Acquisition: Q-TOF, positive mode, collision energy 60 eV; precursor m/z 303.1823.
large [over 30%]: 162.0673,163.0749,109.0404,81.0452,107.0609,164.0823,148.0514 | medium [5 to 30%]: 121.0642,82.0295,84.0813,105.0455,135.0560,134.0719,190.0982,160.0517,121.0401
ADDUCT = [M+H]+
FORMULA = C16H22N4O2
SMILES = COc1ccc2nc(C)c(C(=O)N3CCCC3C(C)C)n2n1
